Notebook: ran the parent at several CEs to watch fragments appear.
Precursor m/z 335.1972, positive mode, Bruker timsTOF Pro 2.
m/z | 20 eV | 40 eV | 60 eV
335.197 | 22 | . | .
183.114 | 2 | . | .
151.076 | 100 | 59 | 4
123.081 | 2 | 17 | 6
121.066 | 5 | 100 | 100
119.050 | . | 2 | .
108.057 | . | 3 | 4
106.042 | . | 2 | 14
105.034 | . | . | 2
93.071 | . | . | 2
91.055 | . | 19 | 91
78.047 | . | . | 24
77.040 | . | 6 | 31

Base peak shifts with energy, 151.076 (C9H11O2+) first, then 121.066 (C8H9O+) at the top of the ramp.
{"adduct": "[M+H]+", "formula": "C18H26N2O4", "smiles": "COc1ccc(OC)c(CN(C(=O)C2CN(C)CCO2)C2CC2)c1"}
